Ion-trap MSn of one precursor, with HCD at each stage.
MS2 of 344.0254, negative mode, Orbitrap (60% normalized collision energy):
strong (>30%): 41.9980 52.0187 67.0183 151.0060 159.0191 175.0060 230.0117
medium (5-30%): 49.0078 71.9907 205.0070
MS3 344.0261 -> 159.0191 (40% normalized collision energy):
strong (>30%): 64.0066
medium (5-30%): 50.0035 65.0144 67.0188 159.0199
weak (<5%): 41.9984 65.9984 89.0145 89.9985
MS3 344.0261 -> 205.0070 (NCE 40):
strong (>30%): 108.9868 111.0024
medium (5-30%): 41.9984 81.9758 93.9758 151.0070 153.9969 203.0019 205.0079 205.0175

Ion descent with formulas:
C16H11ClN3O2S- -(C8H8ClNS)-> C8H3N2O2-
C16H11ClN3O2S- -(C7H6ClN)-> C9H5N2O2S-
{"adduct": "[M-H]-", "formula": "C16H12ClN3O2S", "smiles": "O=C(Nc1c2c(nn1-c1cccc(Cl)c1)CSC2)c1ccco1"}
